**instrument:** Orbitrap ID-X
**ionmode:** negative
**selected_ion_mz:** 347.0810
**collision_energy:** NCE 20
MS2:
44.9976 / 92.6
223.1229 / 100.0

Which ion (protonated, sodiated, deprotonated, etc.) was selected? [M+Cl]-. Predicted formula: C17H16N2O4. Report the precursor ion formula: C17H16ClN2O4-. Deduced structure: O=C(Nc1ccccc1)OCC1CN(c2ccccc2)C(=O)O1. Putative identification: (2-oxo-3-phenyl-1,3-oxazolidin-5-yl)methyl phenylcarbamate.
